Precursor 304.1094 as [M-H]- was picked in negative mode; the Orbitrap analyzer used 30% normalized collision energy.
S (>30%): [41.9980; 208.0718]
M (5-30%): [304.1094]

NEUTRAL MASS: 305.1176
FORMULA: C15H16FN3O3
GROUPS: lactam; methoxy; urea; benzene ring; aryl fluoride
SMILES: COCCN1CC2=C(C1=O)C(c1ccccc1F)NC(=O)N2
